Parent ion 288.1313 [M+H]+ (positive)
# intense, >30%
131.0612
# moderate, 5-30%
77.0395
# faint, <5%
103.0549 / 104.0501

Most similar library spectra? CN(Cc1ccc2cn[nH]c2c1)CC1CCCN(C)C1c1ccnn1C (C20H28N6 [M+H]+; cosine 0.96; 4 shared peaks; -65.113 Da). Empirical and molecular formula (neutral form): C16H15F2N3. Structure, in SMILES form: Fc1ccc(F)c(CCNCc2ccc3cn[nH]c3c2)c1. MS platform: Bruker timsTOF Pro 2. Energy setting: 40 eV. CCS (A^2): 168.8.
